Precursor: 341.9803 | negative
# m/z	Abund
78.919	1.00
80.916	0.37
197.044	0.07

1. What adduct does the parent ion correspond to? [M-H]-
2. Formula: C13H14BrNO3S
3. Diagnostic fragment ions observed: 78.919 = bromide
4. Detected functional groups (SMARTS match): ester; amide; methoxy; thioether; benzene ring; aryl bromide
5. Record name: methyl 3-(2-bromobenzamido)thiolane-3-carboxylate
6. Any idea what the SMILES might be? COC(=O)C1(NC(=O)c2ccccc2Br)CCSC1
7. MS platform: Bruker timsTOF Pro 2
8. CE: 40 eV
9. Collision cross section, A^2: 165.5
